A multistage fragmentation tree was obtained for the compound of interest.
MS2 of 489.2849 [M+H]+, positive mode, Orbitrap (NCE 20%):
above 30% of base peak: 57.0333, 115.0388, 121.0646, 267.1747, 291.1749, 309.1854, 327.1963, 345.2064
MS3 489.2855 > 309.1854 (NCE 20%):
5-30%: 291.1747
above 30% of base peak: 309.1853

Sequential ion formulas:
C28H41O7+ -(C7H16O5)-> C21H25O2+
formula: C28H40O7
class: Lipids and lipid-like molecules > Steroids and steroid derivatives > Pregnane steroids
smiles: CCCC(=O)OC1(C(=O)COC(=O)CC)CCC2C3CCC4=CC(=O)CCC4(C)C3C(O)CC21C
name: Hydrocortisone buteprate
